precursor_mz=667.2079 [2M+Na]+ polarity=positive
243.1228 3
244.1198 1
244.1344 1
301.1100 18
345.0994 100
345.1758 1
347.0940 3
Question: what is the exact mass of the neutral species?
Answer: 322.1100
Question: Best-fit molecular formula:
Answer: C14H18N4O3S
Question: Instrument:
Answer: Bruker timsTOF Pro 2
Question: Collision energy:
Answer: 40 eV
Question: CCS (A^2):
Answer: 255.1
